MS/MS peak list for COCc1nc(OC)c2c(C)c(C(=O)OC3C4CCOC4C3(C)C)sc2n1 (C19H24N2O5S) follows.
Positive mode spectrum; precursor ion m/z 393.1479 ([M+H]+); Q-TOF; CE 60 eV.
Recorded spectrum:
* mz[123.0143] = 4.4
* mz[136.0223] = 8.5
* mz[152.0170] = 5.9
* mz[163.0330] = 22.8 <C8H7N2S+>
* mz[164.0319] = 4.4
* mz[165.0485] = 5.5 <C8H9N2S+>
* mz[177.0124] = 9.2 <C8H5N2OS+>
* mz[180.0119] = 7.4
* mz[191.0280] = 5.0 <C9H7N2OS+>
* mz[196.0068] = 46.2
* mz[207.0227] = 100.0
* mz[209.0385] = 6.1
* mz[237.0334] = 65.9
Collision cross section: 198.1
